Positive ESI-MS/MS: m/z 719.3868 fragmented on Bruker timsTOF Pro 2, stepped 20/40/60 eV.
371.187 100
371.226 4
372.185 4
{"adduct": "[2M+Na]+", "formula": "C18H28N4OS", "rdbe": "7"}
